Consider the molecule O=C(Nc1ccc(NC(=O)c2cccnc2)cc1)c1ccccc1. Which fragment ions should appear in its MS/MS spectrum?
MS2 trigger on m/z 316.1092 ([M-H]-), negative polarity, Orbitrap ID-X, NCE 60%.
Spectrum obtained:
strong (>30%): 237.0658 159.0191 194.0601
medium (5-30%): 41.9980 211.0741 133.0400 210.0788 238.0611 195.0555
weak (<5%): 78.0343 103.0295 209.0709 235.0507 144.0449 116.0137 316.1077 134.0238
